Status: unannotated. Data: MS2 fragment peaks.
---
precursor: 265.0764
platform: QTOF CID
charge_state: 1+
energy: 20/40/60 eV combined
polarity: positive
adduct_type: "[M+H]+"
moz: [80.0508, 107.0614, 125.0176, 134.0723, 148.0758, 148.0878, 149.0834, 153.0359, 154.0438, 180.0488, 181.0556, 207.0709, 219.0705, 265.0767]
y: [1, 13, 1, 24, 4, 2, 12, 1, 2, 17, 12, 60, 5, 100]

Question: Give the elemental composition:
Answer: C11H12N4O2S
Question: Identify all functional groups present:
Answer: lactone; thioether; pyrimidine
Question: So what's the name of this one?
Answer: 3-({5,7-dimethyl-[1,2,4]triazolo[1,5-a]pyrimidin-2-yl}sulfanyl)oxolan-2-one
Question: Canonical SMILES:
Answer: Cc1cc(C)n2nc(SC3CCOC3=O)nc2n1
